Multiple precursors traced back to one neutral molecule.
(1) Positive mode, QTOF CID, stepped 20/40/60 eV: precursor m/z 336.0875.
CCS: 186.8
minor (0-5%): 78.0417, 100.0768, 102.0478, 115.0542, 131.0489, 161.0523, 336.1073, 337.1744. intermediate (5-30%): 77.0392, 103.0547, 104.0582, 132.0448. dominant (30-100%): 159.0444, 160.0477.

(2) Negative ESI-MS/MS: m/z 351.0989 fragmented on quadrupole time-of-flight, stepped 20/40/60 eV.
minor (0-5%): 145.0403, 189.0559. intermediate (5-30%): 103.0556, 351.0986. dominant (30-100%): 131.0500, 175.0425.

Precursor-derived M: 352.1068 from 336.0875 as [M+H-NH3]+, 352.1062 from 351.0989 as [M-H]-.
1. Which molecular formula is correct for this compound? C19H16N2O5
2. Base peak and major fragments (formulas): from the [M+H-NH3]+ precursor, 159.0444 C10H7O2+, 132.0448 C8H6NO+, 103.0547 C8H7+, 102.0478 C8H6+, 77.0392 C6H5+
3. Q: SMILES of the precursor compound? Cc1c(C(=O)OCC(=O)Nc2ccccc2C(N)=O)oc2ccccc12
